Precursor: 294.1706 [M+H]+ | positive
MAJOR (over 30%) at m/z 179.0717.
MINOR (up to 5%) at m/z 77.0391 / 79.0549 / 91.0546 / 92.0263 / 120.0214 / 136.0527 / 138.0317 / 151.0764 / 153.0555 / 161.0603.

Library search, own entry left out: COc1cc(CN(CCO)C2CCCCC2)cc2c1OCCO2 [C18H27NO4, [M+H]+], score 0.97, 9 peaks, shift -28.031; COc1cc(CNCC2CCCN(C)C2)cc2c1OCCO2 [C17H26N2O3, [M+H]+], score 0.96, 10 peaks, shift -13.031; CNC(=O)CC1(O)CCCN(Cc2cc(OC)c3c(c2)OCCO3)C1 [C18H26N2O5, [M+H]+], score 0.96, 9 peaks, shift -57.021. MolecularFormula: C16H23NO4. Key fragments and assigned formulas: 179.0717 C10H11O3+; 153.0555 C8H9O3+; 120.0214 C7H4O2+; 77.0391 C6H5+. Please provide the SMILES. COc1cc(CNCC2(O)CCCC2)cc2c1OCCO2. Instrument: Bruker timsTOF Pro 2. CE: 20/40/60 eV combined.
